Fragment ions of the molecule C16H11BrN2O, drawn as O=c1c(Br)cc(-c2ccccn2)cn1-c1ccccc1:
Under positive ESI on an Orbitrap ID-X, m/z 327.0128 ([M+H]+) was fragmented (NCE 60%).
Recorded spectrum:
Small peaks, 0-5%: m/z 134.0599 / 248.0942
Mid-size peaks, 5-30%: m/z 218.0840 / 220.0996 / 105.0446 / 116.0494 / 145.0522 / 192.0807 / 327.0125 / 142.0525 / 77.0385 / 250.9816 / 143.0604 / 232.9709
Big peaks, 30-100%: m/z 219.0918 / 223.9707 / 104.0493 / 247.0865 / 95.0490 / 117.0572
